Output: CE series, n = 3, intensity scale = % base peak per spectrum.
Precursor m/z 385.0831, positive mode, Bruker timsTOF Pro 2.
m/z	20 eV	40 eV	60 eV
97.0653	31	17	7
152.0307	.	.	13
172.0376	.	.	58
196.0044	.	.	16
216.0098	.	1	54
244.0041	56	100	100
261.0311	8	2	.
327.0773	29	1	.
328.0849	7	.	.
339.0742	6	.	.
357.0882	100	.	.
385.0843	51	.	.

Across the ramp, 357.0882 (C16H16F3N2O2S+) is the base peak at the low end and 244.0041 (C10H5F3NOS+) at the high end.
ADDUCT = [M+H-NH3]+
FRAGMENTS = 357.0882 C16H16F3N2O2S+, 327.0773 C15H14F3N2OS+, 244.0041 C10H5F3NOS+, 97.0653 C6H9O+
FORMULA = C17H18F3N3O3S
SMILES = Cc1c(C(=O)NCC2(C(N)=O)CCOCC2)sc2nc(C(F)(F)F)ccc12
